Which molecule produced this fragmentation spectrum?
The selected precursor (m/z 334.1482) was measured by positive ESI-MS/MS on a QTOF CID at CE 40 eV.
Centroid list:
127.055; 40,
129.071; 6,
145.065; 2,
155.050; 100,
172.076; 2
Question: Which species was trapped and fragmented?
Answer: [M+H]+
Question: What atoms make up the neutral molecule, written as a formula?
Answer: C18H23NO3S
Question: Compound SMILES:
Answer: CCC(CC)(CNC(=O)c1ccc2ccccc2c1)S(C)(=O)=O
